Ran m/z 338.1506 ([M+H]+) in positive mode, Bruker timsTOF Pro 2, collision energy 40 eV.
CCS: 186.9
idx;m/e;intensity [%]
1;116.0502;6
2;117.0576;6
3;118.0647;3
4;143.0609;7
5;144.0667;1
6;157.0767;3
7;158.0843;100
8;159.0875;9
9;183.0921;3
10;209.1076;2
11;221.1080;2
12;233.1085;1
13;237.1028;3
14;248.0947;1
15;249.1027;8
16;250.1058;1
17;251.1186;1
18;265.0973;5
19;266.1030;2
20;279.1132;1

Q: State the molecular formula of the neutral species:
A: C19H19N3O3
Q: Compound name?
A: N-methyl-2-{4-[(4-methylquinazolin-2-yl)methoxy]phenoxy}acetamide
Q: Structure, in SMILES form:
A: CNC(=O)COc1ccc(OCc2nc(C)c3ccccc3n2)cc1
